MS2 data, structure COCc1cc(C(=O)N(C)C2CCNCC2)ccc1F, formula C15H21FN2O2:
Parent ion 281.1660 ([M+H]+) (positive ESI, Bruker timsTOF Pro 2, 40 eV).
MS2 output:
84.081 (31, C5H10N+), 107.030 (43, C7H4F+), 109.045 (14, C7H6F+), 137.040 (33, C8H6FO+), 139.056 (9, C8H8FO+), 166.067 (5, C9H9FNO+), 167.051 (100, C9H8FO2+), 198.093 (3, C10H13FNO2+)
